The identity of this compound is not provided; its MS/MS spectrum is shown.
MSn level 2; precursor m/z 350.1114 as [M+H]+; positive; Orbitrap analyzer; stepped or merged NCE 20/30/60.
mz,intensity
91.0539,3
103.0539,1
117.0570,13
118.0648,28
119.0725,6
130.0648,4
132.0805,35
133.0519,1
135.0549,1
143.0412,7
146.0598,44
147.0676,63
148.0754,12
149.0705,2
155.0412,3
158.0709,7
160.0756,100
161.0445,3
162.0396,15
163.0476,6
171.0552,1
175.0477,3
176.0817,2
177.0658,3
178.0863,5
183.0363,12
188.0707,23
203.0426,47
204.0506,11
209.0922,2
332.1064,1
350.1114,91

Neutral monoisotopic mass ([M+H]+): 350.1114 - 1.0073 = 349.1041 Da
Of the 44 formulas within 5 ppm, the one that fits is C17H14F3N3O2 (+0.9 ppm, RDBE 11).
Diagnostic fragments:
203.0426 C8H6F3N2O+, loss of C9H9NO
188.0707 C11H10NO2+, loss of C6H5F3N2
160.0756 C10H10NO+, loss of C7H5F3N2O
147.0676 C9H9NO+, loss of C8H6F3N2O
146.0598 C9H8NO+, loss of C8H7F3N2O
132.0805 C9H10N+, loss of C8H5F3N2O2
118.0648 C8H8N+, loss of C9H7F3N2O2
Fragment-to-structure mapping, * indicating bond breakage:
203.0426 *CC(=O)Nc1ccc(C(F)(F)F)nc1
188.0707 *C(=O)COc1cccc2c1ccn2C
160.0756 *COc1cccc2c1ccn2C
147.0676 *Oc1cccc2c1ccn2C
Here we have EiM08-38345, C17H14F3N3O2, whose SMILES is c1cc(NC(=O)COc2cccc3c2ccn3C)cnc1C(F)(F)F.
